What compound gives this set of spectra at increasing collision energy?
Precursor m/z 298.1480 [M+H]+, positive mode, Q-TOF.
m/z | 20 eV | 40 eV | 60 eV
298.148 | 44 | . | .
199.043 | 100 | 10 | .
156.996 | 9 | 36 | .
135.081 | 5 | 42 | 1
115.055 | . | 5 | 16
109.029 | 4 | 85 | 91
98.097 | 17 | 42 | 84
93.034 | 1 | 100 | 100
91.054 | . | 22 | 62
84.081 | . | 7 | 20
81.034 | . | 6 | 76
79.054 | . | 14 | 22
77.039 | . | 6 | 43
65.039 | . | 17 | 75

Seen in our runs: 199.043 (C9H11O3S+) tops the low-energy scan, 93.034 (C6H5O+) tops the high-energy scan.
Give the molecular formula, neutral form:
C15H23NO3S
Inferred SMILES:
CCCOc1ccc(S(=O)(=O)N2CCC(C)CC2)cc1
